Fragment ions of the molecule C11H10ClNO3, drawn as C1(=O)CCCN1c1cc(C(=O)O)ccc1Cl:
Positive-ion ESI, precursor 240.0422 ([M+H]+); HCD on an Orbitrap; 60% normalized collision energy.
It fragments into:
MINOR: m/z 41.038; 69.033; 98.999; 103.054; 138.994; 139.018; 157.052; 166.005
MODERATE: m/z 91.018; 130.065; 138.011; 159.031; 159.068; 176.071; 186.055
MAJOR: m/z 158.060
